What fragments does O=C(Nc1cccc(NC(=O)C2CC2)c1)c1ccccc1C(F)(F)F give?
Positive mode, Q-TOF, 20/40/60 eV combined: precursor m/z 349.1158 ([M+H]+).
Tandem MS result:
+++ (>30%): 241.078; 329.111; 349.117
++ (5-30%): 92.050; 145.027; 173.022; 261.085; 289.098
CCS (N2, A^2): 179.2
